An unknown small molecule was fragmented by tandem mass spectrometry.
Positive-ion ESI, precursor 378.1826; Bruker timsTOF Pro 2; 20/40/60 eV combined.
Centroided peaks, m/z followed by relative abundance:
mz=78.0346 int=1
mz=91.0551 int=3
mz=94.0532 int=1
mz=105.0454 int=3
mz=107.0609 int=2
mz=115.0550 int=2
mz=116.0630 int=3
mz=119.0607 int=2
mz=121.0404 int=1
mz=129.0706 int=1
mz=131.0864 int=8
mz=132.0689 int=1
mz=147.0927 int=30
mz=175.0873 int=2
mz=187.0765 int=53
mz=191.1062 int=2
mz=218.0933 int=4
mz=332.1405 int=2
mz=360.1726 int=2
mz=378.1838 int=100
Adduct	[M+H]+
Formula	C22H23N3O3
Smiles	Cc1ccc(C)c2c(C)c(C(=O)NC3CCCN(c4cccnc4)C3=O)oc12
